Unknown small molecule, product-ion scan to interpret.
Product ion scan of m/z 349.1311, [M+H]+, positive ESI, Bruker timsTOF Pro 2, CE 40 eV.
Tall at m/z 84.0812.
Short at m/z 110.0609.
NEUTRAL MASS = 348.1232
PRECURSOR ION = C14H20F3N4OS+
FRAGMENTS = 84.0812 C5H10N+
FORMULA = C14H19F3N4OS
RDBE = 6
GROUPS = amide, tertiary amine, piperazine, pyrrolidine, thiazole, trifluoromethyl
SMILES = O=C(CN1CCCC1)N1CCN(c2ncc(C(F)(F)F)s2)CC1
